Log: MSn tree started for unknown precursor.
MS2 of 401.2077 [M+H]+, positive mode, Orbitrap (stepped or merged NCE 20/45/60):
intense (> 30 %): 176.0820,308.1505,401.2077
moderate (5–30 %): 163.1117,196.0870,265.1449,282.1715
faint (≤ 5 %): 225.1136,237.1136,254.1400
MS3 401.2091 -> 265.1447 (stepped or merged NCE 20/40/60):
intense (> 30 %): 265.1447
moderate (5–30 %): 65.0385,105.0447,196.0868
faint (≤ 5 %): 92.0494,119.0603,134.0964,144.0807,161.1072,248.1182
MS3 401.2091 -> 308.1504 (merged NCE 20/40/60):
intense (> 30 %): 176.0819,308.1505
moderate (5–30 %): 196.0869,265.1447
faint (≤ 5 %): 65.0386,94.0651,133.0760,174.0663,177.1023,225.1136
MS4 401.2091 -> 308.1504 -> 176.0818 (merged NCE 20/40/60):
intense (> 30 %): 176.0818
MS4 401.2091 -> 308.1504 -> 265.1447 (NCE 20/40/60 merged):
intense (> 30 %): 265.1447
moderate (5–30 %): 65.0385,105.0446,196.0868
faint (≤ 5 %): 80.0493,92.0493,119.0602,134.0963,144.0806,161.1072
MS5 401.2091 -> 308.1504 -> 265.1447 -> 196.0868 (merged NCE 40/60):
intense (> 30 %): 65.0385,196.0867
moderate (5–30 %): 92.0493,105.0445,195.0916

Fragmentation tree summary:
C23H25N6O+ -(C7H8N2O)-> C16H17N4+
C23H25N6O+ -(C6H7N)-> C17H18N5O+ -(C8H8N2)-> C9H10N3O+
C23H25N6O+ -(C6H7N)-> C17H18N5O+ -(CHNO)-> C16H17N4+ -(C4H7N)-> C12H10N3+
What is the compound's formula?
C23H24N6O
Proposed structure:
O=C(Nc1ccccc1)N1CCC(Nc2nc(-c3cccnc3)nc3c2CCC3)C1
